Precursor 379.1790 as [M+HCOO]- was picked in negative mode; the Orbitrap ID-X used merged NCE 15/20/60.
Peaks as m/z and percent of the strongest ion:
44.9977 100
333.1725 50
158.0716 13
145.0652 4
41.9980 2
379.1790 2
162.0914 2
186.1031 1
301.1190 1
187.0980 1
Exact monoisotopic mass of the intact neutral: 334.1794. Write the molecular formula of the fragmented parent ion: C21H23N4O3-. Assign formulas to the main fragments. 333.1725 C20H21N4O-; 145.0652 C10H9O-. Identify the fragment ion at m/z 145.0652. C10H9O-. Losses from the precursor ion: CH2O2 (formic acid from the adduct) to 333.1725. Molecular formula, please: C20H22N4O. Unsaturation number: 12. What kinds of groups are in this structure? amide; benzene ring; pyridine; pyrazole. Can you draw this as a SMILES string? c1cccc(CCC(=O)NCc2cncc(-c3ccnn3C)c2)c1C.
